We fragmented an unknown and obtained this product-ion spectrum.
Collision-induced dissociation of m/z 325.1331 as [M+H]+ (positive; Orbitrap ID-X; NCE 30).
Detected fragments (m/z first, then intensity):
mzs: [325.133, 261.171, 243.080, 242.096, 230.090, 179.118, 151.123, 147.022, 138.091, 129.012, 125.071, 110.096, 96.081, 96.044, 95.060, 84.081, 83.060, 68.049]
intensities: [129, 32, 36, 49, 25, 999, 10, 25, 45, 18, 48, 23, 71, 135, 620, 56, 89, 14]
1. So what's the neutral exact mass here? 324.1256
2. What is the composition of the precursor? C14H21N4O3S+
3. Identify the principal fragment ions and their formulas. 179.118 C10H15N2O+; 96.044 C5H6NO+; 95.060 C5H7N2+
4. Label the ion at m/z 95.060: C5H7N2+
5. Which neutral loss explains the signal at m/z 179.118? C4H6N2O2S
6. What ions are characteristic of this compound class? 84.081 = tetrahydropyridinium (piperidine type)
7. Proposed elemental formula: C14H20N4O3S
8. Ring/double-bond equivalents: 7
9. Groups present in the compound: tertiary amine, piperidine, imidazole
10. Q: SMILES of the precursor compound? Cc1cc(CN2CCC(S(=O)(=O)c3nccn3C)CC2)on1
